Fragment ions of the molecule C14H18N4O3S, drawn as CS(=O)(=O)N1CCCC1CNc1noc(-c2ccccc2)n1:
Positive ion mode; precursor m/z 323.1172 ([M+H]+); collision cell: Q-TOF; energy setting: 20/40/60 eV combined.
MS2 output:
mz = [70.0651, 77.0386, 84.0808, 105.0337, 108.0117, 162.0597, 244.1327, 323.1179];
intensity = [11, 22, 35, 47, 11, 29, 100, 48];
